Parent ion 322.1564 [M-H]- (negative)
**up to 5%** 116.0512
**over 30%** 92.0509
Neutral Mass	323.1634
Candidate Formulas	C19H21N3O2 (+0.9 ppm), C11H25N5O4S (+2.9 ppm), C11H22FN5O5 (+9.8 ppm); 29 CHNOPSFCl formulas within 10 ppm
Formula	C19H21N3O2
Rdbe	11
Smiles	CC(C)(NC(=O)C1CC1c1cccnc1)C(=O)Nc1ccccc1
Instrument	Bruker timsTOF Pro 2
Collision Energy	60 eV
Ccs	188.4
